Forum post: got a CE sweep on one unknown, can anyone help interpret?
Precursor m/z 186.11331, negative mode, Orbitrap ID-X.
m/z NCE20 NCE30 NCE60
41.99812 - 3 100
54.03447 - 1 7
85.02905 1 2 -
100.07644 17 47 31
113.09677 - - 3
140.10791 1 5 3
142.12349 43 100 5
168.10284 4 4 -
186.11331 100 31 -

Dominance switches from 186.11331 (C9H16NO3-) to 41.99812 (CNO-) across the collision energy range.
1. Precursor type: [M-H]-
2. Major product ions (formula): 142.12349 C8H16NO-; 100.07644 C5H10NO-; 41.99812 CNO-
3. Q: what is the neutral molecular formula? C9H17NO3
4. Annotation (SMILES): CC(C)(C)C(=O)NCCCC(=O)O
5. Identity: Pivagabine
